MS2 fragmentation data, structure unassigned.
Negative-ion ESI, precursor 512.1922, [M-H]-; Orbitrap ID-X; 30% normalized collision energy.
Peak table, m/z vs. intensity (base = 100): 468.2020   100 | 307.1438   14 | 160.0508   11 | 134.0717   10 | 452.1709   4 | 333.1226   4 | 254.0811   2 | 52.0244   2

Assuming [M-H]-, what neutral mass results? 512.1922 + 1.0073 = 513.1995 Da.
My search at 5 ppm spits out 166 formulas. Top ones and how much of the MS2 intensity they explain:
C28H30ClF2N3O2 0.0 ppm, 98%
C27H30F2N3O3P +0.4 ppm, 98%
C22H36N5O3PS2 -0.5 ppm, 96%
C21H32FN7O3S2 +0.5 ppm, 96%
C28H27N5O5 -3.4 ppm, 98%
Candidate C28H27N5O5 preferred (-3.4 ppm, RDBE 18); candidates such as C28H30ClF2N3O2 achieve the same coverage only with more heteroatom kinds.
So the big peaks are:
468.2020 C27H26N5O3-, loss of carbon dioxide (CO2)
452.1709 C26H22N5O3-, loss of C2H4O2
307.1438 C19H19N2O2-, loss of C9H7N3O3
160.0508 C8H6N3O-, loss of C20H20N2O4
134.0717 C7H8N3-, loss of C21H18N2O5
Superclass/class: Benzenoids > Benzene and substituted derivatives > Anilides
On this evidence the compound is Avoralstat (C28H27N5O5), SMILES C1(CNC(=O)c2ccc(-c3cc(OC)c(C=C)cc3C(=O)Nc3ccc(C(=N)N)cc3)c(C(=O)O)n2)CC1.
